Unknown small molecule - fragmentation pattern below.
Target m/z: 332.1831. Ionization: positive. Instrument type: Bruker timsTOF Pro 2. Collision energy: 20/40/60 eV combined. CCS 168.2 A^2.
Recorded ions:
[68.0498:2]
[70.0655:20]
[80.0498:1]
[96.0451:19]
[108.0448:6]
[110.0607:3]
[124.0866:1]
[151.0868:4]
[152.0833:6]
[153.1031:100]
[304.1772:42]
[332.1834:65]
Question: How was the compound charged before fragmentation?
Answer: [M+H]+
Question: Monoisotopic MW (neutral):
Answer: 331.1757
Question: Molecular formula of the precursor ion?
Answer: C15H22N7O2+
Question: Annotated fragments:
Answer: 153.1031 C8H13N2O+; 151.0868 C8H11N2O+; 108.0448 C6H6NO+; 96.0451 C5H6NO+; 70.0655 C4H8N+
Question: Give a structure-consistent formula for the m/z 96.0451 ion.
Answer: C5H6NO+
Question: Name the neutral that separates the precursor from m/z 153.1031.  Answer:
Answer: C7H9N5O
Question: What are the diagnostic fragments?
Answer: 70.0655 = pyrrolinium (proline/pyrrolidine immonium)
Question: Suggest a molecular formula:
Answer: C15H21N7O2
Question: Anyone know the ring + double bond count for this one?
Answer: 9
Question: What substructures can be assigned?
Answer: amide; tertiary amine; pyridine; pyrrolidine
Question: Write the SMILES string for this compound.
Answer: CN(C)Cc1cc(OC2CCN(C(=O)Cn3cnnn3)C2)ccn1
Question: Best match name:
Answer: 1-[3-({2-[(dimethylamino)methyl]pyridin-4-yl}oxy)pyrrolidin-1-yl]-2-(1H-1,2,3,4-tetrazol-1-yl)ethan-1-one
